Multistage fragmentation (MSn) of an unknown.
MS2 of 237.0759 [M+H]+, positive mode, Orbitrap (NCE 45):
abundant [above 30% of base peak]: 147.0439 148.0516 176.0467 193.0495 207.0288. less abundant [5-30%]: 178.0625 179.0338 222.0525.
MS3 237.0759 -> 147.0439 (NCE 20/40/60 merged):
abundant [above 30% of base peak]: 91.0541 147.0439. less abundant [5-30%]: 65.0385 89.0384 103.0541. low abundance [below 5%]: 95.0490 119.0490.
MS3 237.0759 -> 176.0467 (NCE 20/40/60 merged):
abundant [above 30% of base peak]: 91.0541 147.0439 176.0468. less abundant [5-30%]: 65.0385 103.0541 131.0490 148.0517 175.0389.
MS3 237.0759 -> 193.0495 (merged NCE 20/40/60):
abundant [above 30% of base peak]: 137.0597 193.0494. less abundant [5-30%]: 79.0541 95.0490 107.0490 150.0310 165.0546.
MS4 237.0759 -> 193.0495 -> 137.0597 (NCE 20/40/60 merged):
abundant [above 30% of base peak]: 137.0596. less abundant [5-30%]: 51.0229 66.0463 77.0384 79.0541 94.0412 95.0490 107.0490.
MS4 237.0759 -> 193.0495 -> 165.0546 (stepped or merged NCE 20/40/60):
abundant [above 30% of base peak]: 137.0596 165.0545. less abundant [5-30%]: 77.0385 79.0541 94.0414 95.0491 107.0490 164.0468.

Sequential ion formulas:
C12H13O5+ -(C3H6O3)-> C9H7O2+
C12H13O5+ -(C2H5O2)-> C10H8O3+
C12H13O5+ -(C2H4O)-> C10H9O4+ -(C2O2)-> C8H9O2+
C12H13O5+ -(C2H4O)-> C10H9O4+ -(CO)-> C9H9O3+
Formula: C12H12O5
Smiles: COc1cc2ccc(=O)oc2c(OC)c1OC
Name: Dimethylfraxetin
